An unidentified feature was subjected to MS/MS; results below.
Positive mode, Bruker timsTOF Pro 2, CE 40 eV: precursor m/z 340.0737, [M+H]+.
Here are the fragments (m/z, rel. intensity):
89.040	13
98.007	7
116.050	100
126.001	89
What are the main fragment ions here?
126.001 C5H4NOS+
Formula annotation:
C15H12F3N3OS
Q: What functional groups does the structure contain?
amide; nitrile; benzene ring; thiazole; trifluoromethyl
Resolved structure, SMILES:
Cc1nc(C(=O)N(Cc2ccc(C#N)cc2)CC(F)(F)F)cs1
